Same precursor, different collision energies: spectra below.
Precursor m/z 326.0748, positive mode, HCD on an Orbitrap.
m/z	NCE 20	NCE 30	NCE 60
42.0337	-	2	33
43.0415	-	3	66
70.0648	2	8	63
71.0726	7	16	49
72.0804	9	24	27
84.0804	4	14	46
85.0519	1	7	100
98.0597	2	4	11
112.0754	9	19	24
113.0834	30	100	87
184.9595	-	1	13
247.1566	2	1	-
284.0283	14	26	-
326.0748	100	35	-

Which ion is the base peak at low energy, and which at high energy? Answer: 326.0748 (C15H21BrNO2+) and 85.0519 (C4H7NO+), respectively.
Name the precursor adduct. [M+H]+. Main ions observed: 284.0283 C12H15BrNO2+, 184.9595 C7H6BrO+, 113.0834 C6H11NO+, 112.0754 C6H10NO+, 98.0597 C5H8NO+, 85.0519 C4H7NO+, 84.0804 C5H10N+, 72.0804 C4H10N+. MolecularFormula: C15H20BrNO2. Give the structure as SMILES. N1(C(=O)COc2ccc(C(C)C)cc2Br)CCCC1.
